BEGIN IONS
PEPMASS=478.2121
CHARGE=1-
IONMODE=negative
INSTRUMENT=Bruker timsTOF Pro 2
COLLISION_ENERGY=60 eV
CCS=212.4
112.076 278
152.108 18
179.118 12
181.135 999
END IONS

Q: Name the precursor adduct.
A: [M+HCOO]-
Q: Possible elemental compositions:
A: C23H32ClN3O3 (+1.6 ppm), C22H32N3O4P (+2.0 ppm), C21H28FN5O4 (+3.1 ppm), C21H31F4N3S (-8.3 ppm); 115 CHNOPSFCl formulas within 10 ppm
Q: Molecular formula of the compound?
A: C23H32ClN3O3
Q: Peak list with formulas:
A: 181.135 C10H17N2O-; 112.076 C6H10NO-
Q: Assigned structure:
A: O=C(NCC1CC1)C1CCCN(C(=O)NCC2(c3cccc(Cl)c3)CCOCC2)C1
